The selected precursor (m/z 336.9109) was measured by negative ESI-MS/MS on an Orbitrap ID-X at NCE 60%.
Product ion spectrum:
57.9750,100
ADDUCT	[M-H]-
FORMULA	C12H7BrN2OS2
SMILES	O=c1[nH]c(=S)[nH]c2scc(-c3ccc(Br)cc3)c12
